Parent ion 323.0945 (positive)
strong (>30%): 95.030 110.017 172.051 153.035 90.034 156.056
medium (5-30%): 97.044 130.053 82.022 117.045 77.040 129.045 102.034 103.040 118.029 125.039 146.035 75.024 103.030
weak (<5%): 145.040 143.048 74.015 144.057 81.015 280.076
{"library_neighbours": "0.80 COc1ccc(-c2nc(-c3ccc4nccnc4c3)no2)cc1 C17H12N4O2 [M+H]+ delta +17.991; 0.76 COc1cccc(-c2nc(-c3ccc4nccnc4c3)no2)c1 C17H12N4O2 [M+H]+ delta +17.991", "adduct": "[M+H]+", "candidate_formulas": "C11H17Cl2FN6 (-1.1 ppm), C17H11FN4O2 (+1.9 ppm), C17H19FOS2 (+3.4 ppm), C12H20ClN2O4P (+7.1 ppm); 73 CHNOPSFCl formulas within 10 ppm", "formula": "C17H11FN4O2", "precursor_ion": "C17H12FN4O2+", "fragments": "130.053 C8H6N2+; 129.045 C8H5N2+; 97.044 C6H6F+; 95.030 C6H4F+; 82.022 C5H3F+", "smiles": "COc1ccc(-c2nc(-c3ccc4nccnc4c3)no2)c(F)c1", "instrument": "Bruker timsTOF Pro 2", "collision_energy": "60 eV", "ccs": "172.4"}
